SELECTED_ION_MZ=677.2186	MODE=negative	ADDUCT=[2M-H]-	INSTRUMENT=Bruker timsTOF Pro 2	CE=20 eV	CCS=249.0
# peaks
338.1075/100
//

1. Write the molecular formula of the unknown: C16H21NO5S
2. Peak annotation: 338.1075 C16H20NO5S-
